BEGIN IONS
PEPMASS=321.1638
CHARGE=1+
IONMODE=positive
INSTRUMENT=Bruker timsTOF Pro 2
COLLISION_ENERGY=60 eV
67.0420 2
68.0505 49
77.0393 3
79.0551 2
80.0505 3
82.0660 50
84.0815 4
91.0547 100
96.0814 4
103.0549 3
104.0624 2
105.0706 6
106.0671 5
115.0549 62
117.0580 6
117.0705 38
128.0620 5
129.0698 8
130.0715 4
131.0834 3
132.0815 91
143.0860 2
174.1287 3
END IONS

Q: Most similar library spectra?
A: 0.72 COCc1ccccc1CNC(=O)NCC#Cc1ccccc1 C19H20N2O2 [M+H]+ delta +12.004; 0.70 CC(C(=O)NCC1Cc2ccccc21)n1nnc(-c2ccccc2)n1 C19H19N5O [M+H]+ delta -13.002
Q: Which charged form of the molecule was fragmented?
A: [M+H]+
Q: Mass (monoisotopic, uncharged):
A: 320.1558
Q: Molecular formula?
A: C17H24N2O2S
Q: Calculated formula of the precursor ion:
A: C17H25N2O2S+
Q: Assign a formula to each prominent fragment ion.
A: 132.0815 C9H10N+; 115.0549 C9H7+; 91.0547 C7H7+; 82.0660 C5H8N+; 68.0505 C4H6N+
Q: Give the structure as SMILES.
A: c1cccc(C2CCN(S(=O)(=O)CCCCC#N)CC2C)c1
